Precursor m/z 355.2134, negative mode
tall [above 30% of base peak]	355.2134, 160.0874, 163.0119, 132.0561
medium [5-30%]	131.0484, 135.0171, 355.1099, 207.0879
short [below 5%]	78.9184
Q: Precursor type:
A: [M-H]-
Q: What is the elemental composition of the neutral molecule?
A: C20H28N4O2
Q: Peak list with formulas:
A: 160.0874 C9H10N3-; 132.0561 C7H6N3-; 131.0484 C7H5N3-
Q: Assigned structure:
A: CCn1ncc2cc(C(=O)NC3CCC4(CCOCC4)CC3)c(C)nc21
Q: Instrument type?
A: Orbitrap ID-X
Q: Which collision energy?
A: stepped or merged NCE 20/45/60
